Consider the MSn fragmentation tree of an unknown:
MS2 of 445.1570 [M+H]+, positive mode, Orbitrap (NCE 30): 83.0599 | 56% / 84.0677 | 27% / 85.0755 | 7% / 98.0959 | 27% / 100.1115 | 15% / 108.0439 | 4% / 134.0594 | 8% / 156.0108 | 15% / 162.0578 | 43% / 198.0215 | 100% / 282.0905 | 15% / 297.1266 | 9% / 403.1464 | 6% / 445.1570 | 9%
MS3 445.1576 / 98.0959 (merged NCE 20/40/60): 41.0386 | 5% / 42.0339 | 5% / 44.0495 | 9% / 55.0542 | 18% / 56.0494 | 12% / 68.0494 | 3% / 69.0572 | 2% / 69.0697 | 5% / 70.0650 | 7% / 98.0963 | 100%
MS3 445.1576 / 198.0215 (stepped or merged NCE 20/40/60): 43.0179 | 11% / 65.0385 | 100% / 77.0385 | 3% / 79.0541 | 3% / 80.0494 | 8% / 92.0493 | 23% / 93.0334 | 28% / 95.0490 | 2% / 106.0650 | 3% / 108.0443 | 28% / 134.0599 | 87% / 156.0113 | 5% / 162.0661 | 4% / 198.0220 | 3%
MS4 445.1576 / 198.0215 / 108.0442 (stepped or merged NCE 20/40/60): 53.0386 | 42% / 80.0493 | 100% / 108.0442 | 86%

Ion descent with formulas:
C18H29N4O5S2+, minus C12H17N3O5S2 gives C6H12N+
C18H29N4O5S2+, minus C10H21N3O2S gives C8H8NO3S+
1. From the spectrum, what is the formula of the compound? C18H28N4O5S2
2. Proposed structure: CC(=O)Nc1ccc(S(=O)(=O)N2CCN(S(=O)(=O)N3CCCCCC3)CC2)cc1
